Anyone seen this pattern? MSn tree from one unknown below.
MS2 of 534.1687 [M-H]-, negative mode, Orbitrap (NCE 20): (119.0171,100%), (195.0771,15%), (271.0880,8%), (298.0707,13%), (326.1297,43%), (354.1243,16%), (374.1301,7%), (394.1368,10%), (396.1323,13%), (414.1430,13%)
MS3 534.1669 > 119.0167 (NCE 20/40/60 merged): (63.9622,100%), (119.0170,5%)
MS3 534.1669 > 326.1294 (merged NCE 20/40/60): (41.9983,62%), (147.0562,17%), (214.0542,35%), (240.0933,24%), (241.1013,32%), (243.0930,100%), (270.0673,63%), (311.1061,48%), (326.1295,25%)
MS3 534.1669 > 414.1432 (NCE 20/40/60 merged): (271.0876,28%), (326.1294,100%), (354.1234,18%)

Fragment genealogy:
C23H28F4N3O5S- -(C19H21F4N3O3)-> C4H7O2S-
{"formula": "C23H29F4N3O5S", "smiles": "CCC(NC(=O)C(CS(=O)(=O)CC1CC1)NC(c1ccc(F)cc1)C(F)(F)F)C(=O)C(=O)NC1CC1"}
